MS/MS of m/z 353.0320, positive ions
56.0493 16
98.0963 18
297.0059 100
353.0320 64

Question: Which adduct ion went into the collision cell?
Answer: [M+H]+
Question: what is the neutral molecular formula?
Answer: C15H17BrN2OS
Question: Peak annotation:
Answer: 297.0059 C12H14BrN2S+, 98.0963 C6H12N+, 56.0493 C3H6N+
Question: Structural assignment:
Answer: CCCN(C(=O)CC)c1nc(-c2cccc(Br)c2)cs1
Question: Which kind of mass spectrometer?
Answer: Orbitrap ID-X
Question: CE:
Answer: NCE 20%
